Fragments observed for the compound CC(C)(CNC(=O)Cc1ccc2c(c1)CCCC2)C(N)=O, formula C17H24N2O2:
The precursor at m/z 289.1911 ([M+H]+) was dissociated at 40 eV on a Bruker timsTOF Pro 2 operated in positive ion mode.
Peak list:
- WEAK, 0-5%: 100.076 [C5H10NO+] 105.070 [C8H9+] 117.070 [C9H9+] 130.078 [C10H10+]
- MEDIUM, 5-30%: 72.081 [C4H10N+] 174.128 [C12H16N+]
- STRONG, 30-100%: 145.102 [C11H13+]
CCS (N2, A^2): 174.6
